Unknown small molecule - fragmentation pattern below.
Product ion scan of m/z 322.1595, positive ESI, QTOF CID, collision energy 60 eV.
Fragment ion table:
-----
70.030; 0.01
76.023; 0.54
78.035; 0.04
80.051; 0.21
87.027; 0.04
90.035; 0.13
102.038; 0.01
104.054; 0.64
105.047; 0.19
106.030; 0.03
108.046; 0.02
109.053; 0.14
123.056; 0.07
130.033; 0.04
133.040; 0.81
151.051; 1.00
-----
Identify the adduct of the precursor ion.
[M+H]+
Suggest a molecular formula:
C16H23N3O2S
Top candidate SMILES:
O=C(NCc1ccnc(OC2CCCC2)c1)N1CCSCC1
